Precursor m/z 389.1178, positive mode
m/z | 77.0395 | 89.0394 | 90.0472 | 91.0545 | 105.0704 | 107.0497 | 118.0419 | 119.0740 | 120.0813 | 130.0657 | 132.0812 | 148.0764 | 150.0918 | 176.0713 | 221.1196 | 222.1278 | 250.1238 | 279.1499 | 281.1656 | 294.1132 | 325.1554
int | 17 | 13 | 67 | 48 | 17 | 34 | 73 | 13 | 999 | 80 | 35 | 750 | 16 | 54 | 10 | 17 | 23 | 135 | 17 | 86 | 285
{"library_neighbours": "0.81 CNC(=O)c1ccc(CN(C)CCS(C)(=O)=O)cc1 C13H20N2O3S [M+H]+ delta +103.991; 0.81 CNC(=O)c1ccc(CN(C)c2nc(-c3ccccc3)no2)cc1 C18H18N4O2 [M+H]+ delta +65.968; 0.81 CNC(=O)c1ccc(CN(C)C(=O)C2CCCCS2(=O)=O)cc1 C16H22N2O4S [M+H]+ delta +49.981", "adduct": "[M+H]+", "formula": "C19H20N2O5S", "fragments": "148.0764 C9H10NO+, 130.0657 C9H8N+, 120.0813 C8H10N+", "diagnostic_ions": "91.0545 = benzyl/tropylium", "groups": "carboxylic acid; amide; sulfonamide; benzene ring", "smiles": "CNC(=O)c1ccc(CS(=O)(=O)N2CCc3ccccc3C2C(=O)O)cc1", "instrument": "Bruker timsTOF Pro 2", "collision_energy": "20/40/60 eV combined"}
